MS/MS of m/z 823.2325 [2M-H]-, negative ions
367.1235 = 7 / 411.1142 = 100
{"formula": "C20H20N4O4S", "fragments": "367.1235 C19H19N4O2S-", "smiles": "Cc1cc(C(=O)O)cc(S(=O)(=O)Nc2cccc(-c3nnc4n3CCC4)c2)c1C", "instrument": "Bruker timsTOF Pro 2", "collision_energy": "40 eV", "ccs": "265.6"}
